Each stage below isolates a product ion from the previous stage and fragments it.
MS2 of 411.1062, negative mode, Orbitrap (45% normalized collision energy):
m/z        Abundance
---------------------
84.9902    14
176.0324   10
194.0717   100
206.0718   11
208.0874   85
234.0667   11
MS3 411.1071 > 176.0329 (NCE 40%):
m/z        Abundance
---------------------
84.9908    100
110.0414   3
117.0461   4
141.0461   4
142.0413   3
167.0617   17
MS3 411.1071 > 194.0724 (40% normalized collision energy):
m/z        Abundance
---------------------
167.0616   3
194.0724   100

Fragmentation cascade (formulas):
C21H14F3N4O2- -(C14H9N3O)-> C7H5F3NO-
C21H14F3N4O2- -(C9H6F3NO2)-> C12H8N3-
In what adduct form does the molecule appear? [M-H]-. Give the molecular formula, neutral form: C21H15F3N4O2. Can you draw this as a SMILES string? O=C(Cn1c(-c2ccccn2)nc2ccccc21)Nc1ccc(OC(F)(F)F)cc1.
